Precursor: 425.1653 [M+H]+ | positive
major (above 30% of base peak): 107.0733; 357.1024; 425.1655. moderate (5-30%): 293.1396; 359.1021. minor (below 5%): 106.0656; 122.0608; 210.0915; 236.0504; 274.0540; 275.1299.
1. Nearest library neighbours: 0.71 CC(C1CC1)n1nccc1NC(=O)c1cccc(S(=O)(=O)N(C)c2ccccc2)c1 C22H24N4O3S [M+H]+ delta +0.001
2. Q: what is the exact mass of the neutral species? 424.1569
3. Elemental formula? C22H24N4O3S
4. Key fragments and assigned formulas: 357.1024 C17H17N4O3S+; 107.0733 C7H9N+; 106.0656 C7H8N+
5. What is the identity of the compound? N-(1-cyclopentyl-1H-pyrazol-5-yl)-3-[methyl(phenyl)sulfamoyl]benzamide
6. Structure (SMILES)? C1CCC(n2nccc2NC(=O)c2cccc(S(=O)(=O)N(C)c3ccccc3)c2)C1
7. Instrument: Bruker timsTOF Pro 2
8. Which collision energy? 20 eV
9. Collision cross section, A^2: 198.0
